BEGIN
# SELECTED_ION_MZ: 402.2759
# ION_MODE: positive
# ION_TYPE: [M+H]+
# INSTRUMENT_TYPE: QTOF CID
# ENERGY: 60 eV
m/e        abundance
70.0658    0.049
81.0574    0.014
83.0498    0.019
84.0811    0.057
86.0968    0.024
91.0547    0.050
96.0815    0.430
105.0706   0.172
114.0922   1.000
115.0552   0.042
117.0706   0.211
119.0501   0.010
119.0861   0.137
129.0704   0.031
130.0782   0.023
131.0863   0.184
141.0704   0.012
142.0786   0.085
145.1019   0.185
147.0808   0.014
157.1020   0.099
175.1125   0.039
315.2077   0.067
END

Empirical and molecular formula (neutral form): C23H35N3O3. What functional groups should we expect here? amide, tertiary amine, benzene ring, morpholine, pyrrolidine. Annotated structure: Cc1ccccc1C1(C(=O)NC2CCN(CCN3CCOCC3)C2)CCOCC1.
